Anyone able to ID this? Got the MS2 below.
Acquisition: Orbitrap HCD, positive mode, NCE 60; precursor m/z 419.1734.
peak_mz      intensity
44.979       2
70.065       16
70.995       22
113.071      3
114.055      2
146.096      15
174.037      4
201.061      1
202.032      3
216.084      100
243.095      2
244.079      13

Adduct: [M+H]+
Formula: C20H26N4O4S
Name: (2R)-5-(carbamoylamino)-2-(2-{2-[4-(propan-2-yl)phenyl]-1,3-thiazol-4-yl}acetamido)pentanoic acid
Smiles: CC(C)c1ccc(-c2nc(CC(=O)NC(CCCNC(N)=O)C(=O)O)cs2)cc1
